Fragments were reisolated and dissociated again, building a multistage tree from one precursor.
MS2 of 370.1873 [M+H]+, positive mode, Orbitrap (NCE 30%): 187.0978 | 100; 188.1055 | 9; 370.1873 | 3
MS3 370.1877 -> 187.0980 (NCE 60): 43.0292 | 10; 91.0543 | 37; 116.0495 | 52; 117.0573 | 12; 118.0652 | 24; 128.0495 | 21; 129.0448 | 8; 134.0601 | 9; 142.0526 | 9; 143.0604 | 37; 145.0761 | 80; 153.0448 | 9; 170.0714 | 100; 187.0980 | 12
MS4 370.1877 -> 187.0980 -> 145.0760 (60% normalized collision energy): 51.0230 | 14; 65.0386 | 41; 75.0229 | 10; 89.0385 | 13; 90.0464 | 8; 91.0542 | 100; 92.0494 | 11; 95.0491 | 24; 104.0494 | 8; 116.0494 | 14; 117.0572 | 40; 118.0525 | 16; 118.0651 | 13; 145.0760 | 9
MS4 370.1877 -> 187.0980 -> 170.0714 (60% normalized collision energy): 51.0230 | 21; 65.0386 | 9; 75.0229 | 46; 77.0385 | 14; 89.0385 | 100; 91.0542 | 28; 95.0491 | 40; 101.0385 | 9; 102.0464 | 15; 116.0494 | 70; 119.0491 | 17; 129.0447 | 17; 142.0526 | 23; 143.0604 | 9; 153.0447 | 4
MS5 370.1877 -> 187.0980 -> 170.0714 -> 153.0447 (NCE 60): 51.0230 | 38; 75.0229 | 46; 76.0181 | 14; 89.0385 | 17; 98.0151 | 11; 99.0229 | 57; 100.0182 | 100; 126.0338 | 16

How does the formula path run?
C19H24N5O3+ -(C9H13NO3)-> C10H11N4+ -(CH2N2)-> C9H9N2+
C19H24N5O3+ -(C9H13NO3)-> C10H11N4+ -(H3N)-> C10H8N3+ -(H3N)-> C10H5N2+
Elemental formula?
C19H23N5O3
Structure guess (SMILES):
COc1cc(NCc2ccc3nc(N)nc(N)c3c2C)cc(OC)c1OC
Known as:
trimetrexate
